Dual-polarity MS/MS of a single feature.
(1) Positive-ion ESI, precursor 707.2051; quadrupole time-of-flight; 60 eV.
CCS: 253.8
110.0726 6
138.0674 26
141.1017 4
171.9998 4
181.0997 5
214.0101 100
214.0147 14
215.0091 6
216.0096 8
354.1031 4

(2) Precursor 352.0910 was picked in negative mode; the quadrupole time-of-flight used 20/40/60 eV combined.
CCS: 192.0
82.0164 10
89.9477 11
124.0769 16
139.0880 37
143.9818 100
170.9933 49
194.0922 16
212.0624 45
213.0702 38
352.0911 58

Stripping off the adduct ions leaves 353.0989 from 707.2051 as [2M+H]+, 353.0983 from 352.0910 as [M-H]-.
Determine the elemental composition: C14H19N5O2S2
Major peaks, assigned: from the [2M+H]+ precursor, 214.0101 C7H8N3OS2+, 171.9998 C5H6N3S2+, 141.1017 C7H13N2O+
Translate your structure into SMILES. CC(C)(C)c1cc(NC(=O)CSc2nnc(NC3CC3)s2)on1
